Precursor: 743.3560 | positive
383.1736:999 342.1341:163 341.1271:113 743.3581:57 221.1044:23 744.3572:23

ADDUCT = [2M+Na]+
FORMULA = C23H24N2O2
FRAGMENTS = 383.1736 C23H24N2NaO2+; 342.1341 C20H19N2NaO2+; 341.1271 C20H18N2NaO2+
SMILES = C=CCOc1ccccc1C(=O)N1CCC(c2c[nH]c3ccccc23)CC1
INSTRUMENT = Bruker timsTOF Pro 2
COLLISION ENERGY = stepped 20/40/60 eV
CCS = 274.8
